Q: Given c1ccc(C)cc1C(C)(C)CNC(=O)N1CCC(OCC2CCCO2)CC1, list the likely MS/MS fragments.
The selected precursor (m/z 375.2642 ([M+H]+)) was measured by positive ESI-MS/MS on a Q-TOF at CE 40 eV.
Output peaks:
- +++ (>30%): 84.082 [C5H10N+]
- ++ (5-30%): 110.061 [C6H8NO+],85.066 [C5H9O+],105.071 [C8H9+],186.150 [C10H20NO2+],112.077 [C6H10NO+]
- + (<5%): 190.123 [C12H16NO+],127.087 [C6H11N2O+]
Collision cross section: 191.1
